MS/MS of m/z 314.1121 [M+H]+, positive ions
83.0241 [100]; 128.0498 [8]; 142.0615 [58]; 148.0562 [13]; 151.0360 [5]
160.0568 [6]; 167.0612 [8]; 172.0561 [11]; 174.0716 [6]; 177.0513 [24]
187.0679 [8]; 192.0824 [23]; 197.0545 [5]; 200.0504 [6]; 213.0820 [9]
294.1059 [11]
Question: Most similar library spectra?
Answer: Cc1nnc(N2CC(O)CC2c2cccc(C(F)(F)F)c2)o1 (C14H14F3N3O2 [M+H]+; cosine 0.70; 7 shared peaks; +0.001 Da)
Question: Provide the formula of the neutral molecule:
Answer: C14H14F3N3O2
Question: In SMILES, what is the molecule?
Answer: Cc1nnc(N2CC(O)CC2c2ccccc2C(F)(F)F)o1
Question: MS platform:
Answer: Bruker timsTOF Pro 2
Question: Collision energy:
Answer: 40 eV
Question: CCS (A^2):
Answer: 161.5
